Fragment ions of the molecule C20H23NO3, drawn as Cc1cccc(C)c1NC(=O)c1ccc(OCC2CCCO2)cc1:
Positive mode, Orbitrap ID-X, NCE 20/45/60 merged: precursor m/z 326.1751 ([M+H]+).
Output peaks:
#Peak m/z	int
326.1751	1.00
121.0279	0.93
85.0643	0.28
43.0176	0.18
205.0857	0.17
84.0803	0.13
67.0538	0.11
122.0959	0.10
242.1171	0.09
